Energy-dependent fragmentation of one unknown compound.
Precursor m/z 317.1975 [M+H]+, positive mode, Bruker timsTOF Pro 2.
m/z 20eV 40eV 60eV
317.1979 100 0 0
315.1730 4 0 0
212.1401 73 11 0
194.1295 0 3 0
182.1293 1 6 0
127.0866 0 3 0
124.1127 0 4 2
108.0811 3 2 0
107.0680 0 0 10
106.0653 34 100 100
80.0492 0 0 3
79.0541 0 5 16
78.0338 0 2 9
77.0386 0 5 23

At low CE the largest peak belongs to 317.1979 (C17H25N4O2+); by high CE, 106.0653 (C7H8N+) is largest.
Question: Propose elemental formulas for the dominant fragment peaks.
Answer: 212.1401 C10H18N3O2+; 106.0653 C7H8N+; 77.0386 C6H5+
Question: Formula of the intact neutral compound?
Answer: C17H24N4O2
Question: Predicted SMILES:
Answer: COCCn1cc(C2OCCC2NCc2cnccc2C)cn1
Question: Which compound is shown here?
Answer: (2R,3S)-2-[1-(2-methoxyethyl)-1H-pyrazol-4-yl]-N-[(4-methylpyridin-3-yl)methyl]oxolan-3-amine
